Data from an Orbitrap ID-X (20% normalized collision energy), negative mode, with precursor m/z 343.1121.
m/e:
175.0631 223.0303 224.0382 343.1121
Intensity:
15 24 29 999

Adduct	[M-H]-
Neutral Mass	344.1195
Candidate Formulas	C18H20N2O3S (-0.3 ppm), C12H19F3N2O6 (-0.4 ppm), C26H16O (-2.1 ppm), C11H14F6N6 (+2.8 ppm), C12H26Cl2N4OS (-3.1 ppm); 40 CHNOPSFCl formulas within 5 ppm
Formula	C18H20N2O3S
Smiles	Cc1cccc(C)c1NS(=O)(=O)c1ccc(NC(=O)C2CC2)cc1
